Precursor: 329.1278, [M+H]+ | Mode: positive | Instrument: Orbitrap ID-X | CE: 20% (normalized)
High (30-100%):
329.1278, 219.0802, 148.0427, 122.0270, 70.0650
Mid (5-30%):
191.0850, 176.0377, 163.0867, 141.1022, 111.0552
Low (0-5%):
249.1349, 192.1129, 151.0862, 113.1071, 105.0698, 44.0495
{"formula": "C13H20N4O4S", "smiles": "Cc1ccc(OC2CCN(C(=O)CN(C)S(C)(=O)=O)C2)nn1"}
